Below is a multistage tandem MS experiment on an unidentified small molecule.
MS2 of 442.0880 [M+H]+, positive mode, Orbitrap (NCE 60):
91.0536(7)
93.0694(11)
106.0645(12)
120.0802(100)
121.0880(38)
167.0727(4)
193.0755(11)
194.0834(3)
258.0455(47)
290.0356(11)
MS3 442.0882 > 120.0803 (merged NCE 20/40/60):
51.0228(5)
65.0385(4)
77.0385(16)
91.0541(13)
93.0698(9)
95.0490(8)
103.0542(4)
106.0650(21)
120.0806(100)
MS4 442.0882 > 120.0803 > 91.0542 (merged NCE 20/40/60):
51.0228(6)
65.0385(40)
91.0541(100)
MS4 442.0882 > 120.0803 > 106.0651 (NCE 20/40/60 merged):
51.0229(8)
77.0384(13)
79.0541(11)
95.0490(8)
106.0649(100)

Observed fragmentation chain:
C21H20N3O4S2+ -(C13H10N2O4S2)-> C8H10N+ -(CH3N)-> C7H7+
C21H20N3O4S2+ -(C13H10N2O4S2)-> C8H10N+ -(CH2)-> C7H8N+
formula: C21H19N3O4S2
smiles: Cc1ccc(C)c(NS(=O)(=O)c2ccc(NC3=NS(=O)(=O)c4ccccc43)cc2)c1
